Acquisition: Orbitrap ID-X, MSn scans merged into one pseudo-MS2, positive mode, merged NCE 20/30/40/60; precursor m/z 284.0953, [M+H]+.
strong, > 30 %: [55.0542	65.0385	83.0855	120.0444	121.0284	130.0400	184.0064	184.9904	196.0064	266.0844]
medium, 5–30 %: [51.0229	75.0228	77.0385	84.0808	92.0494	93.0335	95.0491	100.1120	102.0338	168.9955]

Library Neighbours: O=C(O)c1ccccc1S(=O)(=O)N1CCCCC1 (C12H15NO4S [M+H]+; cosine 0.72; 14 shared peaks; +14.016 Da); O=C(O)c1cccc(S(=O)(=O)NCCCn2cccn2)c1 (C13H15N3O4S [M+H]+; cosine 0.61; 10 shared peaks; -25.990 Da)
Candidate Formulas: C11H11F2N5O2 (-0.2 ppm), C13H17NO4S (+0.7 ppm), C13H15ClFN3O (-2.6 ppm); 14 CHNOPSFCl formulas within 5 ppm
Formula: C13H17NO4S
Fragments: 184.0064 C7H6NO3S+; 121.0284 C7H5O2+; 83.0855 C6H11+; 65.0385 C5H5+; 55.0542 C4H7+
Diagnostic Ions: 84.0808 = tetrahydropyridinium (piperidine type), 77.0385 = phenyl
Smiles: CC1CCCCN1S(=O)(=O)c1ccccc1C(=O)O
Name: 2-[(2-methylpiperidin-1-yl)sulfonyl]benzoic acid
